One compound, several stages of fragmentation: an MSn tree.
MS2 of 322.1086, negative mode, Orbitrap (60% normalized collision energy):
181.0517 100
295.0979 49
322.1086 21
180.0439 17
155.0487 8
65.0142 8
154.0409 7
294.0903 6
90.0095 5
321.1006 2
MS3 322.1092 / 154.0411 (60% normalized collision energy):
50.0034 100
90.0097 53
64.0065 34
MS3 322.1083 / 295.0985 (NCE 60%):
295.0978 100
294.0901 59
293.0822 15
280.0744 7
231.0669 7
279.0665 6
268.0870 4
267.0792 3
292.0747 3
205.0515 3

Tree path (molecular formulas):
C20H12N5-, minus CHN gives C19H11N4-
Adduct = [M-H]-
Formula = C20H13N5
Smiles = Cc1ccc(-c2c(C#N)c(N)n3c(nc4ccccc43)c2C#N)cc1
Name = iFSP1
